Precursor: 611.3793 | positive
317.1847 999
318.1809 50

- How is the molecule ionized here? [2M+Na]+
- What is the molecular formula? C16H26N2O3
- MS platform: Bruker timsTOF Pro 2
- CE: 40 eV
- Collision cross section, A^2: 241.4
